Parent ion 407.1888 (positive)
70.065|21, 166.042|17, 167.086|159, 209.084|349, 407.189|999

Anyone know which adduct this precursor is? [M+H]+
Monoisotopic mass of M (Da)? 406.1812
Which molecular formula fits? C25H27ClN2O
Peak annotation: 209.084 C11H14ClN2+; 167.086 C13H11+
How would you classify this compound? Benzene and substituted derivatives / Diphenylmethanes
SMILES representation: OC(CN1CCN(c2cccc(Cl)c2)CC1)C(c1ccccc1)c1ccccc1
Instrument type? Orbitrap ID-X
Energy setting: 20% (normalized)
